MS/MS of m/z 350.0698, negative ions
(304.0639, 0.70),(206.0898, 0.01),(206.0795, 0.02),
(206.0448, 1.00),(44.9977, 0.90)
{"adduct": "[M+HCOO]-", "formula": "C15H15NO4S", "fragments": "304.0639 C15H14NO4S-; 44.9977 CHO2-", "smiles": "Cc1ccsc1C(O)CNC(=O)c1ccc2c(c1)OCO2", "instrument": "Orbitrap ID-X", "collision_energy": "NCE 20%"}
